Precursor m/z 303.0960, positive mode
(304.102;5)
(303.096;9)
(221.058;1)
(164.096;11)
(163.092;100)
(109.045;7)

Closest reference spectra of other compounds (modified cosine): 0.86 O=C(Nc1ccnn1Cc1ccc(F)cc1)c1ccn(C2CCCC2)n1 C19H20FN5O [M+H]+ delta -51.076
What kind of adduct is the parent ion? [M+H-CH3OH]+
Formula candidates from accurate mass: C17H19FN2O2S (-0.6 ppm), C19H20ClFO2 (+4.0 ppm), C11H18N4O8 (+7.4 ppm), C14H20ClF5O (+7.9 ppm); 75 CHNOPSFCl formulas within 10 ppm
Determine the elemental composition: C17H19FN2O2S
Looking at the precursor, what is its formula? C16H16FN2OS+
Write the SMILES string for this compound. C1CCC(C(=O)Nc2nc(COC)cs2)(c2ccc(F)cc2)C1
MS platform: Bruker timsTOF Pro 2
CE: 20 eV
CCS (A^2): 168.9
